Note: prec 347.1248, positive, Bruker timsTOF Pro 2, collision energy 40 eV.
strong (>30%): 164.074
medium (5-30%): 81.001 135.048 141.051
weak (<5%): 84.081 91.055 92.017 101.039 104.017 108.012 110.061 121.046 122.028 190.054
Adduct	[M+H]+
Formula	C15H20F2N2O3S
Groups	urea; benzene ring; aryl fluoride
Smiles	CC1CN(C(=O)NC(C)c2cccc(F)c2F)CCS(=O)(=O)C1
